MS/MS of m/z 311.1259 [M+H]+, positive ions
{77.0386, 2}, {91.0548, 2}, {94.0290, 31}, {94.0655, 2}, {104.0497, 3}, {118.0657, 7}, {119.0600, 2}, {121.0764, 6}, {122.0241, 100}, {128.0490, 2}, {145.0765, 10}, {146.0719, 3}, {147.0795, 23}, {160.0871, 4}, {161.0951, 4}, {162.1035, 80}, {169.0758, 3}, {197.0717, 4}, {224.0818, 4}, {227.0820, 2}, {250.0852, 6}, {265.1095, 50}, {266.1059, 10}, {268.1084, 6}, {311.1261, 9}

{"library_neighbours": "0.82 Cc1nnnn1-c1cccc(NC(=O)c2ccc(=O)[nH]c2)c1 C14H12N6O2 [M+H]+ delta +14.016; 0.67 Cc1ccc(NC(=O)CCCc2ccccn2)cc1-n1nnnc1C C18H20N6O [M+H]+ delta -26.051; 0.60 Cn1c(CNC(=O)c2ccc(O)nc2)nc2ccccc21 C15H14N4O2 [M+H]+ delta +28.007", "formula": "C15H14N6O2", "diagnostic_ions": "77.0386 = phenyl", "groups": "amide; benzene ring; pyridine", "smiles": "Cc1ccc(NC(=O)c2cccnc2O)cc1-n1nnnc1C", "instrument": "Bruker timsTOF Pro 2", "collision_energy": "20/40/60 eV combined", "ccs": "177.2"}
